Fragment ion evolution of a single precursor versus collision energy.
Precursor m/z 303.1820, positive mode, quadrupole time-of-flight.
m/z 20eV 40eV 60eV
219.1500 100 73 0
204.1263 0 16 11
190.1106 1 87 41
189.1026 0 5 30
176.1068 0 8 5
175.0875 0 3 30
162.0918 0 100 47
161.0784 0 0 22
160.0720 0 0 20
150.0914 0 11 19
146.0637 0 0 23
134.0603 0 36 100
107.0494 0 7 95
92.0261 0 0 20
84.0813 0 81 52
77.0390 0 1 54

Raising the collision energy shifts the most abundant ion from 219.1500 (C13H19N2O+) to 134.0603 (C8H8NO+).
1. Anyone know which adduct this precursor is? [M+H]+
2. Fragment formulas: 219.1500 C13H19N2O+, 204.1263 C12H16N2O+, 190.1106 C11H14N2O+, 189.1026 C11H13N2O+, 175.0875 C10H11N2O+, 162.0918 C10H12NO+, 150.0914 C9H12NO+, 134.0603 C8H8NO+
3. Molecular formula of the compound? C16H22N4O2
4. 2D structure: COc1cccc(N2CCN(C(C)c3nnc(C)o3)CC2)c1
